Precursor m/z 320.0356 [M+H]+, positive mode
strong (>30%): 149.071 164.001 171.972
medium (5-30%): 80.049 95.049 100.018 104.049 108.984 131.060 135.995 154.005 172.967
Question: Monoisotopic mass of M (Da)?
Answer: 319.0279
Question: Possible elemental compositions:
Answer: C15H11Cl2N3O (+1.3 ppm), C13H7ClFN5O2 (+3.4 ppm), C12H7FN5O3P (+4.0 ppm); 38 CHNOPSFCl formulas within 5 ppm
Question: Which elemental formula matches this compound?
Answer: C15H11Cl2N3O
Question: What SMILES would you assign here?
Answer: Cc1cc(C)n(N=Cc2c(Cl)cccc2Cl)c(=O)c1C#N
Question: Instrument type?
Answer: Orbitrap ID-X
Question: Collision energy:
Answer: NCE 60%
